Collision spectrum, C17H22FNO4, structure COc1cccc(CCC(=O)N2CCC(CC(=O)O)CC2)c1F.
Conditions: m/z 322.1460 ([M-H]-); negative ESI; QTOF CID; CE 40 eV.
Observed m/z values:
mz RA
75.0244 6
91.0191 11
95.0303 19
105.0345 16
125.0405 23
142.0878 100
145.0296 56
160.0405 31
160.0505 17
161.0483 51
164.0278 19
174.0550 8
176.0723 49
230.1185 7
243.1255 10
290.1202 28
